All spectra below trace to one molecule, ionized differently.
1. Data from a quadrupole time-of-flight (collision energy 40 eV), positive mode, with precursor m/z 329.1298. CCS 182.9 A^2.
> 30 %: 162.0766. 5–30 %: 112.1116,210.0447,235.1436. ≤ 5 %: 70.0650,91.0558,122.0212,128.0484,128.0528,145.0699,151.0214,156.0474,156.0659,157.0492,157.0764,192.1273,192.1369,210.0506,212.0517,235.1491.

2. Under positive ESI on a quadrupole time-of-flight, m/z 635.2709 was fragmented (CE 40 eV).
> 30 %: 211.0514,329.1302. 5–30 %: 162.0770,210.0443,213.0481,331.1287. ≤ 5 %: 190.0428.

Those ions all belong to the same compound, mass 306.1406 from 329.1298 as [M+Na]+; 306.1408 from 635.2709 as [2M+Na]+.
{"formula": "C16H22N2O2S", "fragments": "from the [2M+Na]+ precursor, 213.0481 C12H9N2S+; 211.0514 C7H12N2NaO2S+", "smiles": "CCC(c1ccccc1)S(=O)Cc1nnc(C(C)(C)C)o1"}
